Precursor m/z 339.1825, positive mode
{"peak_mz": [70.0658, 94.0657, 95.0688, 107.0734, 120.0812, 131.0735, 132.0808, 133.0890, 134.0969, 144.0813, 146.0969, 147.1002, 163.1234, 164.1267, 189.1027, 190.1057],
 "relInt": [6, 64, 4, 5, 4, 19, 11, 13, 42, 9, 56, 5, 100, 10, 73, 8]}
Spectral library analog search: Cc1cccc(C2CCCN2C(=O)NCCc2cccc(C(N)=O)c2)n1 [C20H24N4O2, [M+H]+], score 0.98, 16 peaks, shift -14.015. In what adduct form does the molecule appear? [M+H]+. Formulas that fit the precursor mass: C17H27N2O3P (-2.1 ppm), C19H22N4O2 (+2.8 ppm), C15H30O6S (-3.2 ppm); 37 CHNOPSFCl formulas within 10 ppm. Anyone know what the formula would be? C19H22N4O2. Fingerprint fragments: 70.0658 = pyrrolinium (proline/pyrrolidine immonium). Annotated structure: Cc1cccc(C2CCCN2C(=O)NCc2ccc(C(N)=O)cc2)n1. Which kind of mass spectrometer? Bruker timsTOF Pro 2. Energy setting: 40 eV. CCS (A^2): 177.9.
